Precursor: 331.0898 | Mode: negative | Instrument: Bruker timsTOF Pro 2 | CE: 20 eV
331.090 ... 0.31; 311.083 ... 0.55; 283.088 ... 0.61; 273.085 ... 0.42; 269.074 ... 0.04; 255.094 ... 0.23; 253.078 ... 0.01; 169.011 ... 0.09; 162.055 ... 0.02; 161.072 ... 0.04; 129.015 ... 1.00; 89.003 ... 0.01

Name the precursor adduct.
[M-H]-
If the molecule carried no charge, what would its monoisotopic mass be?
332.0972
Molecular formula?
C17H14F2N2O3
Please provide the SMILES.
O=C(COc1cc(F)ccc1F)Nc1ccc2c(c1)CCC(=O)N2
